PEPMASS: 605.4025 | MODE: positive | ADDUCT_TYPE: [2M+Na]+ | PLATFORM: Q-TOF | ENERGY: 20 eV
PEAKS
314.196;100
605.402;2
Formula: C15H25N5O
Fragments: 314.196 C15H25N5NaO+
Rdbe: 6
